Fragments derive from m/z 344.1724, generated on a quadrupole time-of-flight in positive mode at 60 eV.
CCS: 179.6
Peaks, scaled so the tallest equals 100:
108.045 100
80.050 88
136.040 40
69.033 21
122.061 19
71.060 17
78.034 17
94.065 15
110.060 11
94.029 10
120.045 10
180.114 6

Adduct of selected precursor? [M+H]+. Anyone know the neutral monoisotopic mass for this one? 343.1644. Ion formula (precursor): C17H22N5O3+. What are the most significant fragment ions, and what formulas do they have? 136.040 C7H6NO2+; 110.060 C6H8NO+; 108.045 C6H6NO+; 94.065 C6H8N+; 94.029 C5H4NO+; 80.050 C5H6N+; 78.034 C5H4N+; 69.033 C4H5O+. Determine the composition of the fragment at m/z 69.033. C4H5O+. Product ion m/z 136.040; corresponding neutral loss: C10H16N4O. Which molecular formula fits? C17H21N5O3. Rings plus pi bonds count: 10. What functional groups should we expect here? amide; phenol; aniline nitrogen; pyrrolidine; pyrimidine. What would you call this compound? 6-[1-(5-cyclopropyl-1,3-oxazole-4-carbonyl)pyrrolidin-3-yl]-2-(dimethylamino)pyrimidin-4-ol. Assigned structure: C1C(c2cc(O)nc(N(C)C)n2)CCN1C(=O)c1ncoc1C1CC1.
